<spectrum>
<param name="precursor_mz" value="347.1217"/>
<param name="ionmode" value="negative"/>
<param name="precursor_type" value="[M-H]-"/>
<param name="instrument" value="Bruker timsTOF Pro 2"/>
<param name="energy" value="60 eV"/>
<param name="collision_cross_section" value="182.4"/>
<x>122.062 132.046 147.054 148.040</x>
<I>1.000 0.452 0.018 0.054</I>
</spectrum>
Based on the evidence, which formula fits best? C18H18F2N2O3. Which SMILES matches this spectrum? Cc1cccc(OC(F)F)c1NC(=O)C(=O)NCCc1ccccc1.
